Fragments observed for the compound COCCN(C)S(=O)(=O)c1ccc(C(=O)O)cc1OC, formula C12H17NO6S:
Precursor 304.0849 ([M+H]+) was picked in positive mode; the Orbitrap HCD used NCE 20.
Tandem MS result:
+++ (30-100%): 233.011,272.059 [C11H14NO5S+]. ++ (5-30%): 58.065 [C3H8N+],62.019,64.014,135.044 [C8H7O2+].
